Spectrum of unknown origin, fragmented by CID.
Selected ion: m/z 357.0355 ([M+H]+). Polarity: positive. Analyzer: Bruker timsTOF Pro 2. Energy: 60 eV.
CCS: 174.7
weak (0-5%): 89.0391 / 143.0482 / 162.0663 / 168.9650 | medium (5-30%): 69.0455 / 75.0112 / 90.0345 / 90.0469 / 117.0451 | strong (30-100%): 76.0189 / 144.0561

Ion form [M+H]+; neutral M computed as 357.0355 - 1.0073 = 356.0282.
Elemental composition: C16H13BrN4O, +2.7 ppm, RDBE 12.
Which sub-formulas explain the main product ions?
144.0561 C8H6N3+, loss of C8H8BrNO
90.0345 C6H4N+, loss of C10H10BrN3O
76.0189 C5H2N+, loss of C11H12BrN3O
75.0112 C5HN+, loss of C11H13BrN3O
69.0455 C3H5N2+, loss of C13H9BrN2O
Record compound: N-(2-bromo-4-methylphenyl)-4-(1H-pyrazol-1-yl)pyridine-2-carboxamide [C16H13BrN4O] Cc1ccc(NC(=O)c2cc(-n3cccn3)ccn2)c(Br)c1
